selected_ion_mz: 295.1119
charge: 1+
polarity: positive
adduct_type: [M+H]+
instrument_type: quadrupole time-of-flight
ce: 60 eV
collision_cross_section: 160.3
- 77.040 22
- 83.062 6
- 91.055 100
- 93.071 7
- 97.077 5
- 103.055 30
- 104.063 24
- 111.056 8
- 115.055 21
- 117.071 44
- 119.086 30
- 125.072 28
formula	C14H18N2O3S
groups	sulfone, alcohol, benzene ring, imidazole
smiles	Cc1ccc(CCS(=O)(=O)c2ncc(CO)n2C)cc1
name	{1-methyl-2-[2-(4-methylphenyl)ethanesulfonyl]-1H-imidazol-5-yl}methanol
